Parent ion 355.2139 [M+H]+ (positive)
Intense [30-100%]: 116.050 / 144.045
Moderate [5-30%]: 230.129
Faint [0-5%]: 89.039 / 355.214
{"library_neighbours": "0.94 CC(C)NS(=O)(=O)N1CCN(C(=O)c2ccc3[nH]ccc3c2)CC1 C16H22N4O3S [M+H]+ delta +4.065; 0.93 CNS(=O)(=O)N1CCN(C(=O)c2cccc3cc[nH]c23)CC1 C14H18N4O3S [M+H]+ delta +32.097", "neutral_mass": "354.2056", "candidate_formulas": "C14H32Cl2N6 (+0.2 ppm), C20H26N4O2 (+3.0 ppm), C12H31ClN8S (-4.1 ppm), C12H30N6O4S (+4.8 ppm), C15H26F4N4O (+6.6 ppm); 38 CHNOPSFCl formulas within 10 ppm", "formula": "C20H26N4O2", "fragments": "230.129 C13H16N3O+; 144.045 C9H6NO+; 116.050 C8H6N+", "groups": "amide; urea; benzene ring; indole; piperazine", "name": "N-cyclohexyl-4-(1H-indole-5-carbonyl)piperazine-1-carboxamide", "smiles": "O=C(NC1CCCCC1)N1CCN(C(=O)c2ccc3[nH]ccc3c2)CC1", "instrument": "Bruker timsTOF Pro 2", "collision_energy": "stepped 20/40/60 eV", "ccs": "190.9"}
